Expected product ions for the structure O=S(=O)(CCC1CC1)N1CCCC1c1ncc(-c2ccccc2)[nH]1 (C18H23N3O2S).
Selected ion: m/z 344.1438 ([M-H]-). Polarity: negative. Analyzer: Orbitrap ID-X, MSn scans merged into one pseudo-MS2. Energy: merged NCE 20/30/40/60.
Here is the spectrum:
Peak: 61.970 / 0.15 (NOS-)
Peak: 63.962 / 0.15 (O2S-)
Peak: 78.973 / 0.23 (HNO2S-)
Peak: 79.981 / 0.44 (H2NO2S-)
Peak: 143.061 / 0.07 (C9H7N2-)
Peak: 148.044 / 0.19 (C5H10NO2S-)
Peak: 168.057 / 0.11 (C10H6N3-)
Peak: 180.069 / 0.04 (C12H8N2-)
Peak: 182.085 / 0.10 (C12H10N2-)
Peak: 183.093 / 1.00 (C12H11N2-)
Peak: 184.088 / 0.06 (C11H10N3-)
Peak: 191.061 / 0.04
Peak: 193.077 / 0.09 (C13H9N2-)
Peak: 195.093 / 0.63 (C13H11N2-)
Peak: 212.119 / 0.41 (C13H14N3-)
Peak: 344.143 / 0.23 (C18H22N3O2S-)
